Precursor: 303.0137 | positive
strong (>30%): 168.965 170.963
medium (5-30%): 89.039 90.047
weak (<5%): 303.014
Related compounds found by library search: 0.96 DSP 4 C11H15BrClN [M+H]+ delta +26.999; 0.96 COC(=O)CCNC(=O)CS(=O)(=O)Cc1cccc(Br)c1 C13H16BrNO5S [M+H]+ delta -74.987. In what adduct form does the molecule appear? [M+H]+. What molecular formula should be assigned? C14H11BrN2O. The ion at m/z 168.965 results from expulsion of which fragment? C7H6N2O. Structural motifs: nitrile, benzene ring, pyridine, aryl bromide. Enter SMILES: Cc1ccn(Cc2ccccc2Br)c(=O)c1C#N. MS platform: Bruker timsTOF Pro 2. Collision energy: stepped 20/40/60 eV.
